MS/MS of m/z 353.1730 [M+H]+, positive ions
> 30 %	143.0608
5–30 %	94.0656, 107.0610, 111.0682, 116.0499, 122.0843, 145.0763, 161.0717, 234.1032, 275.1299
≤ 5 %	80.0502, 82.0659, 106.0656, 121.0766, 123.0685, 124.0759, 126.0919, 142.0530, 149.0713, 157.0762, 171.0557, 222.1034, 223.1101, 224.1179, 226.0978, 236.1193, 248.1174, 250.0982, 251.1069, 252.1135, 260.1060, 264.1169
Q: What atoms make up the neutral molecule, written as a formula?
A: C18H20N6O2
Q: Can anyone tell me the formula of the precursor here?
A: C18H21N6O2+
Q: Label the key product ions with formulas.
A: 222.1034 C14H12N3+, 161.0717 C9H9N2O+, 149.0713 C8H9N2O+, 145.0763 C9H9N2+, 143.0608 C9H7N2+, 142.0530 C9H6N2+, 122.0843 C7H10N2+, 107.0610 C6H7N2+
Q: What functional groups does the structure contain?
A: amide, methoxy, pyridine, pyrrolidine
Q: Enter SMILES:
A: COC1CN(C(=O)c2cc(-n3cccc3)ccn2)CC1c1cn(C)nn1
Q: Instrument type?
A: Bruker timsTOF Pro 2
Q: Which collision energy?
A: 40 eV
Q: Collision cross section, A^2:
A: 185.2
